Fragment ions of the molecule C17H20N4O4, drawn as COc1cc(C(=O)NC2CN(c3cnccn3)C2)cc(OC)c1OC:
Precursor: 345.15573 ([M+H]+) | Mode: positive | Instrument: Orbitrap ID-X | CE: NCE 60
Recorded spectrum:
107.06020 22
108.05548 29
124.05162 6
134.07108 100
139.07519 10
152.04661 15
167.07018 7
195.06512 35
